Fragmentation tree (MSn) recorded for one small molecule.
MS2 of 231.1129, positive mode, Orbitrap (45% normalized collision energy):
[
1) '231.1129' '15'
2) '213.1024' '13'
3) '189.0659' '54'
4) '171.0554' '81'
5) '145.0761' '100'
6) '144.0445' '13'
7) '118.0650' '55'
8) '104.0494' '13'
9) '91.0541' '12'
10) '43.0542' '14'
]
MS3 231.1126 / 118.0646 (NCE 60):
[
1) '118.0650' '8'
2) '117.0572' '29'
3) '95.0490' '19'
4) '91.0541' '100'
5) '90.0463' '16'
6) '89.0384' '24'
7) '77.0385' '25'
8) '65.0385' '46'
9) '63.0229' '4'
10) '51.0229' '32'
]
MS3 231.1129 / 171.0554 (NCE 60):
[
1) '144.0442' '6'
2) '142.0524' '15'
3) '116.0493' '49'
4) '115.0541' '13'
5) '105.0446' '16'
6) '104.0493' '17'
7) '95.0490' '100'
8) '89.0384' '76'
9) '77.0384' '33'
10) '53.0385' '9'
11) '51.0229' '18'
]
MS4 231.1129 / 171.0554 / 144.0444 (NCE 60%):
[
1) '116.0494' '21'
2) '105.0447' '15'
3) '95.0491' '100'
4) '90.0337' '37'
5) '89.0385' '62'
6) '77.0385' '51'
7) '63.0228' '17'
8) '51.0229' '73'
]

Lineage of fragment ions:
C13H15N2O2+, minus C3H8O gives C10H7N2O+, minus CHN gives C9H6NO+
1. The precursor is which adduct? [M+H]+
2. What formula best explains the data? C13H14N2O2
3. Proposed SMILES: CC(C)c1nn(-c2ccccc2)cc1C(=O)O
